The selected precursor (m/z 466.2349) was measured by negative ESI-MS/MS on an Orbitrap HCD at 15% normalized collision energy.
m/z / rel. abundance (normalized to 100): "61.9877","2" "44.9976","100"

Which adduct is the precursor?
[M+HCOO]-
Molecular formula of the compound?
C25H31N3O3
SMILES:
CC(C)(C)OC(=O)N1CCC(C(CO)n2c(-c3ccccc3)nc3ccccc32)CC1
